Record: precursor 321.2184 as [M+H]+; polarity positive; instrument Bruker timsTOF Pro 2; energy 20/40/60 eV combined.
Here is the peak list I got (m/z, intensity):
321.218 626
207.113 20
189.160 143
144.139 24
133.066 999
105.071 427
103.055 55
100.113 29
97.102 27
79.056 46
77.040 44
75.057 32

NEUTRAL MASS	320.2100
PRECURSOR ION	C18H29N2O3+
FRAGMENTS	189.160 C9H21N2O2+; 133.066 C9H9O+; 105.071 C8H9+; 103.055 C8H7+; 79.056 C6H7+
DIAGNOSTIC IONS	77.040 = phenyl
FORMULA	C18H28N2O3
RDBE	6
GROUPS	amide, alcohol, secondary amine, benzene ring
SMILES	CC(C)(C)C(CCO)NCC(=O)NC1CCOc2ccccc21
